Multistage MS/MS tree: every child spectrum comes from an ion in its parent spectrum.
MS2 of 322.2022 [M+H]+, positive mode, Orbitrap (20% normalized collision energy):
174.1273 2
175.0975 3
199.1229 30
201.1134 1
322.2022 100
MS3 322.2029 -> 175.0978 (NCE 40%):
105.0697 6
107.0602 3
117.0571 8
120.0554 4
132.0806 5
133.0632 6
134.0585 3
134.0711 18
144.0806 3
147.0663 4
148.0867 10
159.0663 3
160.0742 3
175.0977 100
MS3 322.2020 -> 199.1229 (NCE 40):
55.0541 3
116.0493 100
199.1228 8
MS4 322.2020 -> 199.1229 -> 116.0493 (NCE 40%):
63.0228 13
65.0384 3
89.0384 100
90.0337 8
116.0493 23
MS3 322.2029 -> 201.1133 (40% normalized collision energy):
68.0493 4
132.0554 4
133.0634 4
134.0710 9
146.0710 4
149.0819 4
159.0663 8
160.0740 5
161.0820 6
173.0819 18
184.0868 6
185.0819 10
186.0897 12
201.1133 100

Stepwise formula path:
C19H24N5+ -(C10H13N)-> C9H11N4+
C19H24N5+ -(C8H11N)-> C11H13N4+
Empirical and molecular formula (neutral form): C19H23N5
In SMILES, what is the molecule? c1ccc(N2CCN(c3nc4cccnc4n3C)CC2)c(C)c1C
